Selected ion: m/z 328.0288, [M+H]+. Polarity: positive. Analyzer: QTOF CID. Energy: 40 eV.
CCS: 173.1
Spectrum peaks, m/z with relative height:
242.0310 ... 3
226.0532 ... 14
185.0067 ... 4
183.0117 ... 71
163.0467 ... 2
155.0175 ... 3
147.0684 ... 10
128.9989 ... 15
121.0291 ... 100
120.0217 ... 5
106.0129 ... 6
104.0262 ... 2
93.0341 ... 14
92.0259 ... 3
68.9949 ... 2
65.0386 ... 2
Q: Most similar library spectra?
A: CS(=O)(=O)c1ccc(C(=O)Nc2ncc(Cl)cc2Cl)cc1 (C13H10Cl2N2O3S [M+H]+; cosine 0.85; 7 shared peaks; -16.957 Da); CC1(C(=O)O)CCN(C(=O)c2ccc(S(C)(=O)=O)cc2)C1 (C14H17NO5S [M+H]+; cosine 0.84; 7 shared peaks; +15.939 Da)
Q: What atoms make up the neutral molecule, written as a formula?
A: C11H12F3NO3S2
Q: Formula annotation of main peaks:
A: 226.0532 C10H12NO3S+; 183.0117 C8H7O3S+; 106.0129 C3H5FNS+
Q: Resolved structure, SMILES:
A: CS(=O)(=O)c1ccc(C(=O)NCCSC(F)(F)F)cc1
Q: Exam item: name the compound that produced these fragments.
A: 4-methanesulfonyl-N-{2-[(trifluoromethyl)sulfanyl]ethyl}benzamide
